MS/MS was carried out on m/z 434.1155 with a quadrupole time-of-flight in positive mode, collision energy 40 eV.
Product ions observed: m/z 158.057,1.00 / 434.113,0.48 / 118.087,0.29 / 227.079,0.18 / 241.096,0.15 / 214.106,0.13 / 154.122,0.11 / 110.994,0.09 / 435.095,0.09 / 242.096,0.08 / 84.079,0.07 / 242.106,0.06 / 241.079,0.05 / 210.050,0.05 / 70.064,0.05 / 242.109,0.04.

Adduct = [M+Na]+
Formula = C21H21N3O4S
Smiles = COc1ccccc1N1CCC(N(C)S(=O)(=O)c2cccc3cnccc23)C1=O
